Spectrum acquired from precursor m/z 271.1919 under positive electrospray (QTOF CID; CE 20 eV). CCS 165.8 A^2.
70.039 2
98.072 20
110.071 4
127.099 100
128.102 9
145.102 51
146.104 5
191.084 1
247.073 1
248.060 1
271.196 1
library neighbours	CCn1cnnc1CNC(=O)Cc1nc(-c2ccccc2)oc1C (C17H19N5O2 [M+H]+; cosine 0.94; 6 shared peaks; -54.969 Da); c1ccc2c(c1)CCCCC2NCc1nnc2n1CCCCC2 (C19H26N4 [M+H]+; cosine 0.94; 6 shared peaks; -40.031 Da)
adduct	[M+H]+
formula	C16H22N4
smiles	CCn1cnnc1CNC1c2cc(C)ccc2CC1C
